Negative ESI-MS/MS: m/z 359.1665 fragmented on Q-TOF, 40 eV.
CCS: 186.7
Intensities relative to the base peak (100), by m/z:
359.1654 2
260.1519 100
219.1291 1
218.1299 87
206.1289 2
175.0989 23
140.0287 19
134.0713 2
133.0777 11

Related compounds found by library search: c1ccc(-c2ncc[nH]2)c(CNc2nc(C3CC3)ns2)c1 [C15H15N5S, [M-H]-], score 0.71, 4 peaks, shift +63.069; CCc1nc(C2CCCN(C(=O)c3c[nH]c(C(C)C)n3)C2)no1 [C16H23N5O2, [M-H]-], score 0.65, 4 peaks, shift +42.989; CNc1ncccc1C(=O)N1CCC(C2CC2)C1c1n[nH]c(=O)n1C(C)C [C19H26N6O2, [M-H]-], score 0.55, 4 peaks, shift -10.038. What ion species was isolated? [M-H]-. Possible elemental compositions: C17H30ClN2O2P (+1.2 ppm), C17H24N6OS (+1.5 ppm), C18H29ClO5 (+9.5 ppm); 63 CHNOPSFCl formulas within 10 ppm. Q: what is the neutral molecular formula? C17H24N6OS. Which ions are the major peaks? 218.1299 C12H16N3O-, 175.0989 C9H11N4-, 140.0287 C5H6N3S-, 133.0777 C8H9N2-. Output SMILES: CC(C)NC(=O)c1cnn2c1CC(CNc1nc(C3CC3)ns1)CC2.
